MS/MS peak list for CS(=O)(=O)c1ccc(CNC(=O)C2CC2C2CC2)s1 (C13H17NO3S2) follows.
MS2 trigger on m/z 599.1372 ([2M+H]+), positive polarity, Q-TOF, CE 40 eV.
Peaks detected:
above 30% of base peak: 300.073 [C13H18NO3S2+]; 174.989 [C6H7O2S2+]; 109.065 [C7H9O+]
5-30%: 113.006; 81.071 [C6H9+]; 138.092 [C8H12NO+]
below 5%: 79.055 [C6H7+]; 177.072
